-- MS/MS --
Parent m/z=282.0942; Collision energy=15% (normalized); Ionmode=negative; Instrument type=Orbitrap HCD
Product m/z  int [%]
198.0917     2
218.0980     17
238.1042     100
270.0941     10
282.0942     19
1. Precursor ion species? [M-H]-
2. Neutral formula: C14H15F2NO3
3. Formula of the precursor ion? C14H14F2NO3-
4. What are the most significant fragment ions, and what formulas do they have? 270.0941 C13H14F2NO3-, 238.1042 C13H14F2NO-, 218.0980 C13H13FNO-
5. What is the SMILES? FC(C)(F)C1(C(=O)Nc2cccc(CC(=O)O)c2)CC1
